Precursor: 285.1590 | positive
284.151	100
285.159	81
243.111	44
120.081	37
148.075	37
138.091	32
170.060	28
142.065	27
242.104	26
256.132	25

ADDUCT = [M]+
NEUTRAL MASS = 285.1590
FORMULA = C15H19N5O
PRECURSOR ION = C15H19N5O+
SMILES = n1(C2CC2)c(C)nnc1NC(=O)c1cccc(N(C)C)c1
INSTRUMENT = Orbitrap ID-X
COLLISION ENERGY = merged NCE 20/45/60
